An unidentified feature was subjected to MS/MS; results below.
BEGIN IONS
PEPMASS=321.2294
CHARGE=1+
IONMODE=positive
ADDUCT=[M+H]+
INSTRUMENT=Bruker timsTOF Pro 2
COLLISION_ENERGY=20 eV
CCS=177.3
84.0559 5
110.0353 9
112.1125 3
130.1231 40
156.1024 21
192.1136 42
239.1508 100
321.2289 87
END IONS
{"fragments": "239.1508 C11H19N4O2+, 192.1136 C10H14N3O+, 130.1231 C7H16NO+", "formula": "C17H28N4O2", "rdbe": "6", "smiles": "O=C(Nc1ccn(C2CCCCC2)n1)N1CCCC(CO)CC1"}
